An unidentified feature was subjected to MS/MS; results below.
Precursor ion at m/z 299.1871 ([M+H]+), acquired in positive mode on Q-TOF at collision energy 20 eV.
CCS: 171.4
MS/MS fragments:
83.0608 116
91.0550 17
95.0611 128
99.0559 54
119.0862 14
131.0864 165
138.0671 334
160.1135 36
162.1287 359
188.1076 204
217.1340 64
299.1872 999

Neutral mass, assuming [M+H]+: 299.1871 - 1.0073 = 298.1798 Da.
18 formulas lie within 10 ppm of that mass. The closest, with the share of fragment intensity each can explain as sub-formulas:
C17H22N4O +1.6 ppm, 100%
C14H23FN4O2 -2.3 ppm, 82%
C15H27N2O2P -4.0 ppm, 82%
C10H19FN10 +6.7 ppm, 100%
C14H26N4OS -9.8 ppm, 82%
Same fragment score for C17H22N4O and C10H19FN10; reported formula C17H22N4O (error +1.6 ppm, RDBE 9).
The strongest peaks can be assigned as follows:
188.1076 C12H14NO+, loss of C5H9N3
162.1287 C11H16N+, loss of C6H7N3O
138.0671 C6H8N3O+, loss of C11H15N
131.0864 C10H11+, loss of C7H12N4O
95.0611 C5H7N2+, loss of C12H16N2O
ID: CN(CC1(c2ccccc2)CC1)C(=O)NCc1ccnn1C  FORMULA: C17H22N4O
